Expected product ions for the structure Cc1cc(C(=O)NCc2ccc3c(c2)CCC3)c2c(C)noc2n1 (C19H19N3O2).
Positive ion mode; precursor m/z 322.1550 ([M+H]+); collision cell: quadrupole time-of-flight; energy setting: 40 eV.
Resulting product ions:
         M/Z    Abundance
=========================
    131.0866          100
    129.0706            9
    116.0630           17
    115.0550            8
     91.0550           33
